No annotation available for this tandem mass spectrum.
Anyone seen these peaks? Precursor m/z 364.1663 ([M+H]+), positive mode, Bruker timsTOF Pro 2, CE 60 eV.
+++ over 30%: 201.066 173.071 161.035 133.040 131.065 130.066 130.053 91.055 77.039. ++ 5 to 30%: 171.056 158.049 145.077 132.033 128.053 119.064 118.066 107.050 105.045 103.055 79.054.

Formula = C21H21N3O3
Smiles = C1C(COc2ccccc2)CN1C(=O)c1ccc2c(c1)[nH]c(=O)n2C1CC1
